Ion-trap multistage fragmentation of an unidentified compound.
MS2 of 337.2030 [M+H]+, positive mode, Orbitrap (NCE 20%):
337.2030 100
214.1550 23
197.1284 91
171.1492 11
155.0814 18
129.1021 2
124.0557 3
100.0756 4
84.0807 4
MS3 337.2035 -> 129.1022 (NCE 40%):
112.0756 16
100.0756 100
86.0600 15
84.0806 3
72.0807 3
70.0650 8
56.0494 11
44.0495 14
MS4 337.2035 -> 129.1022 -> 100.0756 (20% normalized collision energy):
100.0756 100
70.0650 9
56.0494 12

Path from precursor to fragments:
C17H26FN4O2+ -(C11H13FN2O)-> C6H13N2O+ -(CH3N)-> C5H10NO+
Q: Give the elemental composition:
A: C17H25FN4O2
Q: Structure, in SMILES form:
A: CC(NC(=O)N1CC(C)C(N2CCOCC2)C1)c1cncc(F)c1
